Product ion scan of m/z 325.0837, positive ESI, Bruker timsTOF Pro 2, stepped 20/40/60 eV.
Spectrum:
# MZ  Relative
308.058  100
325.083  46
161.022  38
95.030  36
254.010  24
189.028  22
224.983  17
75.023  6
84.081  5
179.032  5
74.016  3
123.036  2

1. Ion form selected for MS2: [M+H]+
2. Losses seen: H3N (ammonia) to 308.058
3. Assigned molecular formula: C12H15F3N2O3S
4. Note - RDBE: 5
5. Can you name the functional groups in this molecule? primary amine; sulfonamide; benzene ring; pyrrolidine; trifluoromethyl
6. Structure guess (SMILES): NCC1CCCN1S(=O)(=O)c1cccc(OC(F)(F)F)c1
